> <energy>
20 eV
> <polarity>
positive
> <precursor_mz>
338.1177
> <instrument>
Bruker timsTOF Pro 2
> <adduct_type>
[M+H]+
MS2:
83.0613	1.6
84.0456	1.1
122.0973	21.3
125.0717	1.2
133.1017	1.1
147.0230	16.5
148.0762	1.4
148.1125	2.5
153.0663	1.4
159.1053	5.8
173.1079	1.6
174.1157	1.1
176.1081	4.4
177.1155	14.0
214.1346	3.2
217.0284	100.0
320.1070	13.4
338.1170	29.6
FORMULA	C15H19N3O4S
SMILES	CCc1ccc(NC(=O)C(C)S(=O)(=O)Cc2noc(C)n2)cc1
